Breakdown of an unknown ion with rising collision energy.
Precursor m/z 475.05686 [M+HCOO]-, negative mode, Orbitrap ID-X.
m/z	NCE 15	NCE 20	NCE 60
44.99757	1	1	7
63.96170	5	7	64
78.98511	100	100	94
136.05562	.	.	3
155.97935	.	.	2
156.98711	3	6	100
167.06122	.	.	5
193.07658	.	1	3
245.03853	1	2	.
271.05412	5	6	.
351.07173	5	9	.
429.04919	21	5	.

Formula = C18H20ClFN2O3S2
Smiles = CS(=O)(=O)N(CC(=O)NCCSCc1cccc(Cl)c1)c1ccc(F)cc1
